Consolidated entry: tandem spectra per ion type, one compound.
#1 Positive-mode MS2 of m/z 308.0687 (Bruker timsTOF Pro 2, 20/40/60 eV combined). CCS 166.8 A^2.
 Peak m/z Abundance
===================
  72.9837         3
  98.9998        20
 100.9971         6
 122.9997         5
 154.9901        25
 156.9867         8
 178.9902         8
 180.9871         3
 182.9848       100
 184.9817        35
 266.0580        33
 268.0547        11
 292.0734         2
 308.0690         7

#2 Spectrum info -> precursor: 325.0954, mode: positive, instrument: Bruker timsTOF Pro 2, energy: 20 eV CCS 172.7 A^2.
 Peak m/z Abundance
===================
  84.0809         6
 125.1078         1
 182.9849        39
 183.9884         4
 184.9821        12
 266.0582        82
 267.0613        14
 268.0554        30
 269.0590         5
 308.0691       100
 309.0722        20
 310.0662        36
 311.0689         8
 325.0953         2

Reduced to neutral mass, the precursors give 324.0880 from 308.0687 as [M+H-NH3]+, 324.0881 from 325.0954 as [M+H]+.
Assigned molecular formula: C15H17ClN2O4. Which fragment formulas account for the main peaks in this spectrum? from the [M+H-NH3]+ precursor, 266.0580 C13H13ClNO3+; 182.9848 C8H4ClO3+; 178.9902 C9H4ClO2+; 154.9901 C7H4ClO2+; 98.9998 C5H4Cl+. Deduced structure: NC(=O)CC1CCCCN1C(=O)c1cc(Cl)c2c(c1)OCO2. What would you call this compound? 2-[1-(7-chloro-1,3-dioxaindane-5-carbonyl)piperidin-2-yl]acetamide.
